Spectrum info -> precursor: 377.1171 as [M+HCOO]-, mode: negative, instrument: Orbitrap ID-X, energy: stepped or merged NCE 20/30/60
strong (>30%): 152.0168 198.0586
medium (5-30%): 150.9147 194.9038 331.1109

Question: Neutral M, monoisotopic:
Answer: 332.1195
Question: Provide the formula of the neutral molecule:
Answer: C17H20N2O3S
Question: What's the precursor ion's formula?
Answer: C18H21N2O5S-
Question: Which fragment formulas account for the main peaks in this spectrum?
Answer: 331.1109 C17H19N2O3S-; 198.0586 C9H12NO2S-
Question: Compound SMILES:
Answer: CCOC(=O)c1c(NC(=O)Nc2ccccc2C)sc(C)c1C
